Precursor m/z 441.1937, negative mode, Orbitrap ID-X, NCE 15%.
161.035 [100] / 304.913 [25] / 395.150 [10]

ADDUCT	[M-H]-
CANDIDATE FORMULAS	C20H31ClF4N2O2 (-0.1 ppm), C21H29F3N4OS (-1.0 ppm), C26H26N4O3 (+1.1 ppm), C12H29F3N6O8 (+2.4 ppm); 79 CHNOPSFCl formulas within 5 ppm
FORMULA	C26H26N4O3
FRAGMENTS	395.150 C24H19N4O2-
